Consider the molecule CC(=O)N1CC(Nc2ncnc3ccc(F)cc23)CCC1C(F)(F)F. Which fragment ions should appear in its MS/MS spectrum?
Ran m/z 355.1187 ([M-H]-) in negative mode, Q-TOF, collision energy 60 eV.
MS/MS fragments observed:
mz,intensity,formula
68.9967,309,CF3-
135.0365,864,
160.0329,202,
161.0522,328,C9H6FN2-
162.0480,999,
173.0395,139,
186.0470,72,C10H5FN3-
188.0636,209,
CCS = 175.0
